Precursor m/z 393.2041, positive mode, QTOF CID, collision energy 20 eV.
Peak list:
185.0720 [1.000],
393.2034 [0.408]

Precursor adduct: [M+H]+
Give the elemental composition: C21H24N6O2
Calculated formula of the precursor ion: C21H25N6O2+
Which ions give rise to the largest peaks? 185.0720 C11H9N2O+
SMILES: CCOc1ccnc(N2CCN(C(=O)c3cn(C)nc3-c3ccccc3)CC2)n1
So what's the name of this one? 4-ethoxy-2-[4-(1-methyl-3-phenyl-1H-pyrazole-4-carbonyl)piperazin-1-yl]pyrimidine
